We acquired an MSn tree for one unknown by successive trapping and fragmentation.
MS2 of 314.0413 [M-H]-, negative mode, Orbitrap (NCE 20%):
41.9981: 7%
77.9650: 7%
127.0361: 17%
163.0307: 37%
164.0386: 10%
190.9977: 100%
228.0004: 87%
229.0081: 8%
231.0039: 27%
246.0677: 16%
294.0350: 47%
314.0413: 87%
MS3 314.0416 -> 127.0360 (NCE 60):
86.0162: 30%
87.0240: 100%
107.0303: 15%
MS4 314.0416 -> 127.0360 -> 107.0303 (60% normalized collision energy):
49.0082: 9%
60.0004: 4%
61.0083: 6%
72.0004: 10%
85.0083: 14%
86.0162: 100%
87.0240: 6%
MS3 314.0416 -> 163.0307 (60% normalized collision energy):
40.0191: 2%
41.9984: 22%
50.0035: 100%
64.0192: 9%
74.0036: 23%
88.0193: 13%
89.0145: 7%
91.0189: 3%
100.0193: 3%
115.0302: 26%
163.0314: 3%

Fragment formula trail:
C12H10F2N3O3S- -(C5H5N3O3S)-> C7H5F2- -(FH)-> C7H4F-
formula: C12H11F2N3O3S
smiles: Cc1cc(F)c(S(=O)(=O)Nc2nnc(C3CC3)o2)cc1F
